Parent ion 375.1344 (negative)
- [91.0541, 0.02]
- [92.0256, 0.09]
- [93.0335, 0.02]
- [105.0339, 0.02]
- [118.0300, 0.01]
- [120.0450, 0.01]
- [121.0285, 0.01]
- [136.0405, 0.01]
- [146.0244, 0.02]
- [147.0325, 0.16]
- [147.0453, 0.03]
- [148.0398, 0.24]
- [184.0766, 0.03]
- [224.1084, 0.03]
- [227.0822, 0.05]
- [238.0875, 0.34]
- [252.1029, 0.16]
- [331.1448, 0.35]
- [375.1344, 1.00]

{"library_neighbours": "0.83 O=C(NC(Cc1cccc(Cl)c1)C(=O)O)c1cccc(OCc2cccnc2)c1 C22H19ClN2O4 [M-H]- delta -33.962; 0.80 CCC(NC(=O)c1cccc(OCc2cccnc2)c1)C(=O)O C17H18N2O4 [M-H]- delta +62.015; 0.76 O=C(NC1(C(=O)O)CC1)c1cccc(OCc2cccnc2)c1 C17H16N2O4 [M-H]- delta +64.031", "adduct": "[M-H]-", "formula": "C22H20N2O4", "smiles": "O=C(NC(Cc1ccccc1)C(=O)O)c1cccc(OCc2cccnc2)c1", "name": "3-phenyl-2-({3-[(pyridin-3-yl)methoxy]phenyl}formamido)propanoic acid", "instrument": "Bruker timsTOF Pro 2", "collision_energy": "stepped 20/40/60 eV", "ccs": "186.1"}
